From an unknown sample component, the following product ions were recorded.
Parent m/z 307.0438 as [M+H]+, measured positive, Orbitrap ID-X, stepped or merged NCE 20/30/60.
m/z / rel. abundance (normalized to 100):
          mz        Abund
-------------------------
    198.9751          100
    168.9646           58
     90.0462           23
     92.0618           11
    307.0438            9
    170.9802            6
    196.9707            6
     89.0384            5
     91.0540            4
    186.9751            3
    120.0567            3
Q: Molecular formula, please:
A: C14H15BrN2O
Q: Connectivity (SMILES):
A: COc1ccc(Br)cc1CNCc1ccncc1
